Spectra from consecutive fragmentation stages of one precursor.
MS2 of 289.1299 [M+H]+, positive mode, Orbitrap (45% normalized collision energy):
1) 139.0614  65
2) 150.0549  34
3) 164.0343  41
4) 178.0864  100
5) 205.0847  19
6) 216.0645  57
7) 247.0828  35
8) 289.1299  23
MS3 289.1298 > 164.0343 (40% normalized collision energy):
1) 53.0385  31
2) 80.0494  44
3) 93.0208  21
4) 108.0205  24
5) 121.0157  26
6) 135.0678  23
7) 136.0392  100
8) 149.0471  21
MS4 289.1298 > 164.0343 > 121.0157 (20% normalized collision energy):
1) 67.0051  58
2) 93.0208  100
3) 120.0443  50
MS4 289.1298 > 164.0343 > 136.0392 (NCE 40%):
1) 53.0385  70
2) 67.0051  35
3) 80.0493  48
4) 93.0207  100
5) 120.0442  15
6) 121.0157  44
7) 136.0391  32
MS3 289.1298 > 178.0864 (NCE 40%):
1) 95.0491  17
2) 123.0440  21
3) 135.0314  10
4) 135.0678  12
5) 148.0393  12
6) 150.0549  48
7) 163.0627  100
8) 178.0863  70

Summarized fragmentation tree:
C14H17N4O3+ -(C6H11N3)-> C8H6NO3+ -(C2H3O)-> C6H3NO2+
C14H17N4O3+ -(C6H11N3)-> C8H6NO3+ -(CO)-> C7H6NO2+
C14H17N4O3+ -(C4H5N3O)-> C10H12NO2+
Elemental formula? C14H16N4O3. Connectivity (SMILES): COc1ccc2c(c1)N(C(=O)c1cnnn1C)CC(C)O2.
